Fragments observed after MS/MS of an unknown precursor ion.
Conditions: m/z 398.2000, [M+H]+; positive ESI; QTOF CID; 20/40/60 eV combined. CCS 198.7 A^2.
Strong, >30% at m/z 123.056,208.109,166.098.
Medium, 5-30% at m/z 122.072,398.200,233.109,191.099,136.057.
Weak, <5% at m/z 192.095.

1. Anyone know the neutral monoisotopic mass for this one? 397.1914
2. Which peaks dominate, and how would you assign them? 233.109 C13H14FN2O+; 208.109 C10H14N3O2+; 191.099 C11H12FN2+
3. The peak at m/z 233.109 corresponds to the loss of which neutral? C8H11N3O
4. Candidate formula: C21H24FN5O2
5. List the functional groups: amide; benzene ring; morpholine; pyrazole; aryl fluoride
6. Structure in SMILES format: Cc1nn(-c2ccccc2F)c(C)c1C1COCCN1C(=O)c1cc(C)n(C)n1
7. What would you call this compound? 4-(1,5-dimethyl-1H-pyrazole-3-carbonyl)-3-[1-(2-fluorophenyl)-3,5-dimethyl-1H-pyrazol-4-yl]morpholine
